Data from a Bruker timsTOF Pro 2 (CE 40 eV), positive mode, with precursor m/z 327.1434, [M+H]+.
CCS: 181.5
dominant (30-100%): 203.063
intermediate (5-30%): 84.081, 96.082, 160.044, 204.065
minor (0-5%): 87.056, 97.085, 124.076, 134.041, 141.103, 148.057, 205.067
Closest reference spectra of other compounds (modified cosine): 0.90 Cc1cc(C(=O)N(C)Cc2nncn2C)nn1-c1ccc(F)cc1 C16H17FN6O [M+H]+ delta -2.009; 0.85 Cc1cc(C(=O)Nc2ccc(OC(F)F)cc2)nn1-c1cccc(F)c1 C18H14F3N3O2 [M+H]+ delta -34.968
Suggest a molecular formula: C15H17F3N4O
Main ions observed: 96.082 C6H10N+; 87.056 C3H7N2O+; 84.081 C5H10N+
What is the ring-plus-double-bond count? 8
Report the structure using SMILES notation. N#Cc1ccc(C(F)(F)F)c(NC2CCN(CC(N)=O)CC2)c1
